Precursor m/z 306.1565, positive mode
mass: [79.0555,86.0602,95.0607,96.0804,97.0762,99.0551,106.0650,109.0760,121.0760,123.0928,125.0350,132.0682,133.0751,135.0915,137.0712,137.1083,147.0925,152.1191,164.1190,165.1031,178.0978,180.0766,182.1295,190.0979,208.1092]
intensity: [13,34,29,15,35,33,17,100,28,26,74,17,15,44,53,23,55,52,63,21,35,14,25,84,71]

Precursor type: [M+H]+. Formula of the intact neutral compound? C14H19N5O3. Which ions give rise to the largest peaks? 190.0979 C10H12N3O+, 125.0350 C5H5N2O2+, 109.0760 C6H9N2+. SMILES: Cc1conc1NC(=O)NC1CCOC1c1cnn(C)c1C. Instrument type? Bruker timsTOF Pro 2. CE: 40 eV. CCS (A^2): 172.9.
